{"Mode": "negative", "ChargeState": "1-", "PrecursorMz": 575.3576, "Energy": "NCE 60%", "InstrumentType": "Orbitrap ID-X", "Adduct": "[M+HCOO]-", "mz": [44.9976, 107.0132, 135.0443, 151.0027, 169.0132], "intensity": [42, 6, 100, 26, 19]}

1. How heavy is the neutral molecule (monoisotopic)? 530.3607
2. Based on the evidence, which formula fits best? C32H50O6
3. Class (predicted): Prenol lipids
4. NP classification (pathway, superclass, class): Terpenoids; Triterpenoids; Fusidane triterpenoids
5. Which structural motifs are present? ester; ketone; alcohol; steroid-type tetracycle
6. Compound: Alisol F 24-acetate
7. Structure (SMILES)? C1CC2(C)C(C(O)CC3=C4C(C)CC(C(OC(C)=O)C(C)(C)O)OC4CC32C)C2(C)CCC(=O)C(C)(C)C12
8. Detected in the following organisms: Phellodendron amurense
